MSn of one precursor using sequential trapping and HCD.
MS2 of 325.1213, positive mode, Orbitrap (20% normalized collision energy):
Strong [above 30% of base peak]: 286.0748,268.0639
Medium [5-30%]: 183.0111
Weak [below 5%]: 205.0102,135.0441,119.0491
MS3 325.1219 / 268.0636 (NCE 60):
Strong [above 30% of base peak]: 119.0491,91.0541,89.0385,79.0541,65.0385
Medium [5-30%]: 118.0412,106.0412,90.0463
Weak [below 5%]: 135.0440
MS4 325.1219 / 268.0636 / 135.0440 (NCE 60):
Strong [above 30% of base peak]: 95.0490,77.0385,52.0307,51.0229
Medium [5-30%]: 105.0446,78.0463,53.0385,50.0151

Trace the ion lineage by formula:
C15H21N2O4S+, minus C3H7N gives C12H14NO4S+
1. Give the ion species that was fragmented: [M+H]+
2. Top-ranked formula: C15H20N2O4S
3. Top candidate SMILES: Cc1ccc(S(=O)(=O)N2CCOCC2)cc1C(=O)NC1CC1
